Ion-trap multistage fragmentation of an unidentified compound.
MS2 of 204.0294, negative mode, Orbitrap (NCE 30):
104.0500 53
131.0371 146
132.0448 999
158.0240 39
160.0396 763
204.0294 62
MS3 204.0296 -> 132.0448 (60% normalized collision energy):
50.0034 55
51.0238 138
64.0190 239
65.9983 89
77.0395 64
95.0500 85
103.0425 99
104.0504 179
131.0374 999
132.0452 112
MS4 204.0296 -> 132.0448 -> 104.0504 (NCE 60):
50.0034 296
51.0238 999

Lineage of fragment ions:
C10H6NO4- -(C2O3)-> C8H6NO- -(CO)-> C7H6N-
Q: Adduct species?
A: [M-H]-
Q: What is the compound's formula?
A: C10H7NO4
Q: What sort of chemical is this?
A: Organoheterocyclic compounds > Pyridines and derivatives
Q: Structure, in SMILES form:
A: O=C(O)c1ccc(-c2ccco2)[nH]c1=O
